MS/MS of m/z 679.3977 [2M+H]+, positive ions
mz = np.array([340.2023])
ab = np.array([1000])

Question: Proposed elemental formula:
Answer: C20H25N3O2
Question: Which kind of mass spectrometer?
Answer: Bruker timsTOF Pro 2
Question: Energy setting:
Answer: 20 eV
Question: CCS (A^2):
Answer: 276.0
